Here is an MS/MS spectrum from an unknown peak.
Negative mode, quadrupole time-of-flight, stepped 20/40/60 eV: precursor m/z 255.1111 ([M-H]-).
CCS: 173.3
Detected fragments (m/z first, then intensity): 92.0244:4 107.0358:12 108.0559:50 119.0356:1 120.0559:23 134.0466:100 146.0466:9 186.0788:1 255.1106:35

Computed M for [M-H]-: 255.1111 + 1.0073 = 256.1184
Entry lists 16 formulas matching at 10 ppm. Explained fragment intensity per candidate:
C11H12N8 -0.5 ppm, 100%
C10H16N4O4 +4.8 ppm, 99%
C8H13FN8O -4.9 ppm, 100%
Equal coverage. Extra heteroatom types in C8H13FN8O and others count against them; C11H12N8 stands (-0.5 ppm, RDBE 10).
Formulas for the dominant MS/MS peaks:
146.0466 C6H4N5-, loss of C5H7N3
134.0466 C5H4N5-, loss of C6H7N3
120.0559 C6H6N3-, loss of C5H5N5
108.0559 C5H6N3-, loss of C6H5N5
107.0358 C4H3N4-, loss of C7H8N4
92.0244 C4H2N3-, loss of C7H9N5
Bond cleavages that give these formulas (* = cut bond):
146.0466 *CN(*)c1ncnc2[nH]ncc12
134.0466 *N(*)c1ncnc2[nH]ncc12
120.0559 *CCCC(*)c1ncn[nH]1
108.0559 *CCC(*)c1ncn[nH]1
Answer: 5-[(2S)-1-{1H-pyrazolo[3,4-d]pyrimidin-4-yl}pyrrolidin-2-yl]-1H-1,2,4-triazole; C11H12N8; c12cn[nH]c1ncnc2N1CCCC1c1ncn[nH]1
